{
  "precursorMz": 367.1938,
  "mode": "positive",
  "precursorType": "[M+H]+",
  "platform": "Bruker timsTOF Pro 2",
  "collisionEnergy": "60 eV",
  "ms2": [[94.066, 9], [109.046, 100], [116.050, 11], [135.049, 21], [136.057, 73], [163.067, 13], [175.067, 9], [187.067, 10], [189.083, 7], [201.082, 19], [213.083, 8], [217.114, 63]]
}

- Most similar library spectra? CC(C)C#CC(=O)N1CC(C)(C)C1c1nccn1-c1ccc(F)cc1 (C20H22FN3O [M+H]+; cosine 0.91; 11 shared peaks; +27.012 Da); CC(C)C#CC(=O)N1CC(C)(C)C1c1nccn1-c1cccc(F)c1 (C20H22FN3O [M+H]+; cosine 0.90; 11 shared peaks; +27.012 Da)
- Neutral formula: C21H23FN4O
- The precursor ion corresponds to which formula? C21H24FN4O+
- What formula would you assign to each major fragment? 217.114 C13H14FN2+; 201.082 C12H10FN2+; 187.067 C11H8FN2+; 163.067 C9H8FN2+; 109.046 C7H6F+
- Characteristic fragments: 109.046 = fluorobenzyl
- Proposed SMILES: CC1CC(C#N)(C(=O)N2CC(C)(C)C2c2nccn2-c2ccc(F)cc2)C1
